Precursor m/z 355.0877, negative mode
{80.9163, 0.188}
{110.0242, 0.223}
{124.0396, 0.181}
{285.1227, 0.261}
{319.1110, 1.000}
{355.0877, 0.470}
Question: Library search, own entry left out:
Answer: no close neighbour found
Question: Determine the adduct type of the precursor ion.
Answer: [M+Cl]-
Question: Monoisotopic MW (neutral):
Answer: 320.1195
Question: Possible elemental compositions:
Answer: C14H22FO5P (-1.8 ppm), C16H20N2O3S (-3.6 ppm), C14H19F3N2OS (+4.0 ppm), C14H14F2N6O (-4.4 ppm); 28 CHNOPSFCl formulas within 5 ppm
Question: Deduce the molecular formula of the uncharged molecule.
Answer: C16H20N2O3S
Question: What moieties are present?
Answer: amide, imide, thioether, benzene ring
Question: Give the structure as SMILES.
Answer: Cc1cc(C)c(NC(=O)CN2C(=O)CSC(C)C2=O)c(C)c1
Question: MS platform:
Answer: Orbitrap ID-X
Question: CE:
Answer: stepped or merged NCE 15/20/60
